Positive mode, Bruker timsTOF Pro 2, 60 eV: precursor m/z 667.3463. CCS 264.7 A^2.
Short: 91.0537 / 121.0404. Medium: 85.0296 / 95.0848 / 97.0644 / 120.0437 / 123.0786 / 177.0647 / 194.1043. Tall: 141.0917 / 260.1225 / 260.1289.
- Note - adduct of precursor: [2M+H]+
- Monoisotopic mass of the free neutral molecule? 333.1689
- What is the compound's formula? C17H23N3O4
- Structure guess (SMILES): NC(=O)CNC(=O)c1ccc(NC(=O)CCC2CCCCO2)cc1
